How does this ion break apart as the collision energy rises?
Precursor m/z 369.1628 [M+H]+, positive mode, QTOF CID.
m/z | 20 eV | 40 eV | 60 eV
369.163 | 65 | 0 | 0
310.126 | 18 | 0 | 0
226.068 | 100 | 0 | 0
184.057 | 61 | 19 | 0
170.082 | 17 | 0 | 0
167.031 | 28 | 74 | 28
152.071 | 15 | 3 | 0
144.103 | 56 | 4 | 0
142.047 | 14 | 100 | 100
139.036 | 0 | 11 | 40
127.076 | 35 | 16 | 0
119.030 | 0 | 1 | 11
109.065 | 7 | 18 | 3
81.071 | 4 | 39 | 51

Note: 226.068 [C11H10F2NO2+] is the top peak at low CE, replaced by 142.047 [C7H6F2N+] once the energy is high.
Top-ranked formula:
C18H22F2N2O4
Annotated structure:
CC(=O)NC(CC(=O)NC1CCC(C(=O)O)CC1)c1ccc(F)cc1F
Name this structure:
4-[3-(2,4-difluorophenyl)-3-acetamidopropanamido]cyclohexane-1-carboxylic acid
